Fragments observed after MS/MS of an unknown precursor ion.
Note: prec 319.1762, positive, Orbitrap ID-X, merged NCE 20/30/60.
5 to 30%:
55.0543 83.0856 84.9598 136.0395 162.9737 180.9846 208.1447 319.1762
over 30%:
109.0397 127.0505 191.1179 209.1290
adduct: [M+H]+
formula: C16H22N4O3
smiles: Cc1cc(C(=O)NC2CCC(=O)NC2=O)nn1C1CCCCC1
